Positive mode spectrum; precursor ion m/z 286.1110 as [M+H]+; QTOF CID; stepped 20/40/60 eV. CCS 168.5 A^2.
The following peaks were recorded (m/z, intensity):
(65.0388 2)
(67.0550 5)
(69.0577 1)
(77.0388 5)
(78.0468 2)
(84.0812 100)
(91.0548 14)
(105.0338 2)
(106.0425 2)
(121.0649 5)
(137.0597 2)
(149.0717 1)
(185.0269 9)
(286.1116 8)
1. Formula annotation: C13H19NO4S
2. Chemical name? 4-methoxy-3-methyl-N-[(oxolan-2-yl)methyl]benzene-1-sulfonamide
3. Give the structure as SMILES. COc1ccc(S(=O)(=O)NCC2CCCO2)cc1C
